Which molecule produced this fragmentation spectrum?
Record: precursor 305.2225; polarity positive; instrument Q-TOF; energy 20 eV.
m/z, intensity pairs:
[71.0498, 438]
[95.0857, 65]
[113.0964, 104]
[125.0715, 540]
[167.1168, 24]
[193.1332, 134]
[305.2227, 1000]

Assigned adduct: [M+H]+. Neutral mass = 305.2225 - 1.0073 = 304.2152 Da.
formula_candidates=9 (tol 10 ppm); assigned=C18H28N2O2; error=+0.5 ppm; rdbe=6
Given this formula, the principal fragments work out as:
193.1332 C11H17N2O+, loss of C7H12O
125.0715 C6H9N2O+, loss of C12H20O
113.0964 C7H13O+, loss of C11H16N2O
95.0857 C7H11+, loss of C11H18N2O2
71.0498 C4H7O+, loss of C14H22N2O
Fragmentation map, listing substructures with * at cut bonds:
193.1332 *NCc1ccnc(OC2CCCC2)c1
125.0715 *NCc1ccnc(O*)c1
113.0964 *C1CC(OC(C)C)C1
Confirmed: CC(C)OC1CC(NCc2ccnc(OC3CCCC3)c2)C1 (C18H28N2O2).
